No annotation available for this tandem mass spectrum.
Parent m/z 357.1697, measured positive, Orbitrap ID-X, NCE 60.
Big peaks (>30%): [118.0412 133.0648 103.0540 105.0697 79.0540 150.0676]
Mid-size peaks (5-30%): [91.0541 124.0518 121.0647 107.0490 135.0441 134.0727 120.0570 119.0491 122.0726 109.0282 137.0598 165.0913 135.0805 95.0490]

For [M+H-H2O]+ the neutral molecule weighs 357.1697 + 17.0033 = 374.1730.
5 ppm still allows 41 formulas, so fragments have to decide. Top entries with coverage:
C21H26O6 +0.1 ppm, 100%
C19H28F2O3S +0.7 ppm, 100%
C18H27FO7 -2.9 ppm, 100%
Candidate C21H26O6 preferred (+0.1 ppm, RDBE 9); candidates such as C18H27FO7 achieve the same coverage only with more heteroatom kinds.
Here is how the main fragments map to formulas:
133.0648 C9H9O+, loss of C12H16O4
118.0412 C8H6O+, loss of C13H19O4
105.0697 C8H9+, loss of C13H16O5
103.0540 C8H7+, loss of C13H18O5
79.0540 C6H7+, loss of C15H18O5
Conclusion: Myrislignan, C21H26O6, C=CCc1cc(OC)c(OC(C)C(O)c2ccc(O)c(OC)c2)c(OC)c1.
What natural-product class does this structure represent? Shikimates and Phenylpropanoids; Lignans
Taxonomic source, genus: Myristica
